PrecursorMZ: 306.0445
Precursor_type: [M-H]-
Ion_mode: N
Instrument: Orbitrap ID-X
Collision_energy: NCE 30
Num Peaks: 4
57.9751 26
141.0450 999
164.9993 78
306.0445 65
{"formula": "C15H9N5OS", "smiles": "c1coc(-c2nnc3sc(-c4c[nH]c5ccccc45)nn23)c1"}
